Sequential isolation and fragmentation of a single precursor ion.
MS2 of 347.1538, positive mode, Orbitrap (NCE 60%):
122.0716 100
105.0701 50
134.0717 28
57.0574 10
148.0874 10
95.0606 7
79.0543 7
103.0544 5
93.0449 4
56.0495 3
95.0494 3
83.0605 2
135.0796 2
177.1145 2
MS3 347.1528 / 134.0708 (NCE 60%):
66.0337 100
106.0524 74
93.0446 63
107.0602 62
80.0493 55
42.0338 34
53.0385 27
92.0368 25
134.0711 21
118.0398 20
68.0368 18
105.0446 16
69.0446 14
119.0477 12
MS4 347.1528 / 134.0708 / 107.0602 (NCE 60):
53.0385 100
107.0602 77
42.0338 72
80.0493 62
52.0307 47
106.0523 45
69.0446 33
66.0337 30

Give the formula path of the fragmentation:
C17H23N4O2S+, minus C10H15NO2S gives C7H8N3+, minus CHN gives C6H7N2+
Question: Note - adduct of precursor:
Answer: [M+H]+
Question: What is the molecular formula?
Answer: C17H22N4O2S
Question: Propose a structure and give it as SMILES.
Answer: Cc1ccc(N2CC(N(C)S(=O)(=O)CCc3ccccc3)C2)nn1
